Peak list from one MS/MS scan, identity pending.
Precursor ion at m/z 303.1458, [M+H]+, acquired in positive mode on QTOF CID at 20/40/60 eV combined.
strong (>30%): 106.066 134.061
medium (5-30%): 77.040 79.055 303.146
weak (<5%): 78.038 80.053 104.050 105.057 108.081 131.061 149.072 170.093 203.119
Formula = C15H18N4O3
Smiles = O=C(NC1COCC1Oc1cn[nH]c1)c1[nH]ccc1C1CC1
